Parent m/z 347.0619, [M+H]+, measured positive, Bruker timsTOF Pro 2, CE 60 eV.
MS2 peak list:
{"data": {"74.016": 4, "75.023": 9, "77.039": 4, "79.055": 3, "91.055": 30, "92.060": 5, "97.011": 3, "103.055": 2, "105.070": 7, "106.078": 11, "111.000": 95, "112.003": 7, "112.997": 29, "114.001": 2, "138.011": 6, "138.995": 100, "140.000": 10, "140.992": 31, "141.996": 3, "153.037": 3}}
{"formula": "C17H15ClN2O2S", "smiles": "Cc1ccc(S(=O)Cc2noc(-c3ccc(Cl)cc3)n2)cc1C"}
